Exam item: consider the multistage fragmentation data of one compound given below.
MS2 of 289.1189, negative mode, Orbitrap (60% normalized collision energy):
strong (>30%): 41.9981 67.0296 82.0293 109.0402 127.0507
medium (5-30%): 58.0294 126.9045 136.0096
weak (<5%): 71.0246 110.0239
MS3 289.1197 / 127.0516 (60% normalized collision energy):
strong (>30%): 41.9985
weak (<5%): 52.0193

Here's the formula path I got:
C15H17N2O4-, minus C10H10O2 gives C5H7N2O2-
Adduct: [M-H]-
Formula: C15H18N2O4
Smiles: COc1cccc(CCC(=O)NC2CCC(=O)NC2=O)c1
